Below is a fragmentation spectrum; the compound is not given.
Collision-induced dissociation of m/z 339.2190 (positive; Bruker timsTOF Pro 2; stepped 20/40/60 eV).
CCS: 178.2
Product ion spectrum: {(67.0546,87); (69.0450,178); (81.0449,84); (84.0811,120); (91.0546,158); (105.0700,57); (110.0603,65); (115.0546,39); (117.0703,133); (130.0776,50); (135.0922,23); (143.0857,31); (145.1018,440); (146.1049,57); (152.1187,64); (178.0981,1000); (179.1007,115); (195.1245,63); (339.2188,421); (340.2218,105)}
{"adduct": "[M+H]+", "formula": "C20H26N4O", "smiles": "O=C(NCC1(Cc2ccccc2)CC1)N1CCC(n2cccn2)CC1"}
